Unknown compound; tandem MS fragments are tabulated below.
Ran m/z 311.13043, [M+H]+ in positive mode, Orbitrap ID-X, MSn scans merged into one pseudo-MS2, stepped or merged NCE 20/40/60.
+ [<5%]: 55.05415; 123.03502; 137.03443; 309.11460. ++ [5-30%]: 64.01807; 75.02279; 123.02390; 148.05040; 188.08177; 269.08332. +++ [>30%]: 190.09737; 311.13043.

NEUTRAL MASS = 310.1230
PRECURSOR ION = C17H16FN4O+
FRAGMENTS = 269.08332 C14H10FN4O+, 148.05040 C7H6N3O+, 75.02279 C6H3+
FORMULA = C17H15FN4O
RDBE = 12
SMILES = Fc1ccccc1-c1nc(-c2ccnc(N3CCCC3)c2)no1
NAME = 4-[5-(2-FLUOROPHENYL)-1,2,4-OXADIAZOL-3-YL]-2-(PYRROLIDIN-1-YL)PYRIDINE
